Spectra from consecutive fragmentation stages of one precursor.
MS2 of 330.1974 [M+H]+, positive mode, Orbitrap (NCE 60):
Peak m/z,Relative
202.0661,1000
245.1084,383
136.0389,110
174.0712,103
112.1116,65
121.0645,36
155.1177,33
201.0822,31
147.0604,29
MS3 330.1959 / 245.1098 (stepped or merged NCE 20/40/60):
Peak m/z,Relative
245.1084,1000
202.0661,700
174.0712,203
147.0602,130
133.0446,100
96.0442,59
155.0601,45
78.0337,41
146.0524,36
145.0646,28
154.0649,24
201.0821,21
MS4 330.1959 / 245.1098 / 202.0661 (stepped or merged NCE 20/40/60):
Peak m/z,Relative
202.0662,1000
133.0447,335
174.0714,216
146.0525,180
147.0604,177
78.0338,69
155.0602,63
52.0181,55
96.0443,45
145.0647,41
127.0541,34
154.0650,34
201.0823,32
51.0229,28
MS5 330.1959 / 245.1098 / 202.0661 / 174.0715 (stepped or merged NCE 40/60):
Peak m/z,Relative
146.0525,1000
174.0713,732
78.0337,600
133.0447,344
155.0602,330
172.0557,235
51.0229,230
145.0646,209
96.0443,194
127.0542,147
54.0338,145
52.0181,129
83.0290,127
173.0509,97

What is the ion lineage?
C19H25FN3O+, minus C5H11N gives C14H14FN2O+, minus C2H5N gives C12H9FNO+, minus CO gives C11H9FN+
1. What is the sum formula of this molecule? C19H24FN3O
2. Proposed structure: Cn1cc(-c2ccc(F)cc2)cc1C(=O)NCCN1CCCCC1
3. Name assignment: 4-(4-FLUOROPHENYL)-1-METHYL-N-[2-(PIPERIDIN-1-YL)ETHYL]-1H-PYRROLE-2-CARBOXAMIDE
